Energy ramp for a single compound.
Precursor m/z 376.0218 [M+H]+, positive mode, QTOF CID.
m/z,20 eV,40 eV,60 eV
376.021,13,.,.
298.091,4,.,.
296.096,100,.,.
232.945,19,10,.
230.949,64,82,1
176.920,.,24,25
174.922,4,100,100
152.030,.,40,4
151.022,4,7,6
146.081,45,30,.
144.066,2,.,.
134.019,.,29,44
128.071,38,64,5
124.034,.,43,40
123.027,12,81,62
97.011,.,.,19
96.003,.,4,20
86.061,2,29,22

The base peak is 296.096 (C14H18NO4S+) when the collision energy is low and 174.922 (C5H4BrS+) when it is high.
Major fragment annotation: 296.096 C14H18NO4S+; 230.949 C8H8BrOS+; 174.922 C5H4BrS+; 152.030 C8H8OS+; 146.081 C6H12NO3+; 134.019 C8H6S+; 128.071 C6H10NO2+; 124.034 C7H8S+. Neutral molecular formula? C14H18BrNO4S. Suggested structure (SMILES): O=C(O)CC1CN(C(=O)CCCc2ccc(Br)s2)CCO1.
